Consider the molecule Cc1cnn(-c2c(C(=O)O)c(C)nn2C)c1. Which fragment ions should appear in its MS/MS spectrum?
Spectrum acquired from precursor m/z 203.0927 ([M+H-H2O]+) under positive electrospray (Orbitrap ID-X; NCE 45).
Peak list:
42.0339[100]
69.0448[70] [C3H5N2+]
80.0496[54] [C5H6N+]
81.0211[71]
107.0607[52] [C6H7N2+]
148.0875[60]
175.0987[64] [C9H11N4+]
203.0938[58] [C10H11N4O+]
